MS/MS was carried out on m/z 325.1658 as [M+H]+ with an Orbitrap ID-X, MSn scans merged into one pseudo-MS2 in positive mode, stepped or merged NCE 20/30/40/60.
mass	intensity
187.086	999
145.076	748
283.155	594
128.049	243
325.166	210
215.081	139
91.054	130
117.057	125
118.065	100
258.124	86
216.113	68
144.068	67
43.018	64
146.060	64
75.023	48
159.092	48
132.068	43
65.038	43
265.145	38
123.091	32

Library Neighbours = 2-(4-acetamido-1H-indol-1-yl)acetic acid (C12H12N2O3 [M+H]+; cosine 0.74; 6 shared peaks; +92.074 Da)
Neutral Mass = 324.1586
Formula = C18H20N4O2
Fragments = 283.155 C16H19N4O+, 215.081 C12H11N2O2+, 187.086 C11H11N2O+, 145.076 C9H9N2+, 128.049 C9H6N+
Smiles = CC(=O)Nc1cccc2c1ccn2CC(=O)NCCn1cccc1
